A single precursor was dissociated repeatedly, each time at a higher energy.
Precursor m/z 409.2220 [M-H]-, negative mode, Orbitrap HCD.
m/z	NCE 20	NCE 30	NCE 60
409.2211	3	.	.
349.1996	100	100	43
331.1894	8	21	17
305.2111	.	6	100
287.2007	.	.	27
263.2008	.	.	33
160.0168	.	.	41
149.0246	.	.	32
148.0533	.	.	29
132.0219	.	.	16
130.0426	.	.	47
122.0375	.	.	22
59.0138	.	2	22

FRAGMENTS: 349.1996 C20H29O5-, 331.1894 C20H27O4-, 287.2007 C19H27O2-, 263.2008 C17H27O2-, 160.0168 C9H4O3-, 149.0246 C8H5O3-, 148.0533 C9H8O2-, 132.0219 C8H4O2-
FORMULA: C22H34O7
CLASS: Fatty alcohols
NP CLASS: Shikimates and Phenylpropanoids; Phenolic acids (C6-C1); Simple phenolic acids
SMILES: CC(=O)OC(CCCCCCCCCC(C)O)Cc1cc(O)cc(O)c1C(=O)O
NAME: 2-[(2R,12S)-2-acetyloxy-12-hydroxytridecyl]-4,6-dihydroxybenzoic acid
REPORTED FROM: Ononis viscosa
